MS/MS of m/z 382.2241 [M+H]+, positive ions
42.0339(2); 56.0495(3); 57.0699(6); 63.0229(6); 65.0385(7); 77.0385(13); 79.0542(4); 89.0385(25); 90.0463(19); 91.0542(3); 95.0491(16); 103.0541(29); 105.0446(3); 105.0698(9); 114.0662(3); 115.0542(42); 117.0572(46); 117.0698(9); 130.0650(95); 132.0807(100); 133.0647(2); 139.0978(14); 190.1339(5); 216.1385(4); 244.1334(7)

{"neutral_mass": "381.2165", "formula": "C21H27N5O2", "diagnostic_ions": "77.0385 = phenyl", "groups": "amide, benzene ring", "smiles": "Cc1nnc2n1CCN(C(=O)C1Cc3ccccc3CN1C(=O)CC(C)C)C2", "instrument": "Orbitrap ID-X, MSn scans merged into one pseudo-MS2", "collision_energy": "stepped or merged NCE 20/30/40/60"}
